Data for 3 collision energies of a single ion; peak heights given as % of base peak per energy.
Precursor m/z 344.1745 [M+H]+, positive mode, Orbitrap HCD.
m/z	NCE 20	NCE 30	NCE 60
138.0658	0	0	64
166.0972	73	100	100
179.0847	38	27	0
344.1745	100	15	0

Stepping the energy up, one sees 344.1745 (C14H26N5O3S+) lose its lead to 166.0972 (C8H12N3O+).
1. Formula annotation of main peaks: 179.0847 C6H15N2O2S+, 166.0972 C8H12N3O+, 138.0658 C6H8N3O+
2. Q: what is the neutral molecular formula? C14H25N5O3S
3. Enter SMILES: S(C)(=O)(=O)N1CCCN(C(=O)Nc2c(C)nn(CC)c2C)CC1
